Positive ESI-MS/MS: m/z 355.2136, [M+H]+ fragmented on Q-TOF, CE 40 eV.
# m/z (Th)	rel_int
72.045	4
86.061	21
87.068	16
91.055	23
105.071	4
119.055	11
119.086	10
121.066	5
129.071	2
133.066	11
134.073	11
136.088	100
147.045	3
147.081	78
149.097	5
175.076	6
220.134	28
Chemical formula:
C20H26N4O2
Predicted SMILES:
c1(C2CC2)nccc(NC(CC)c2ccccc2OCC(=O)N(C)C)n1
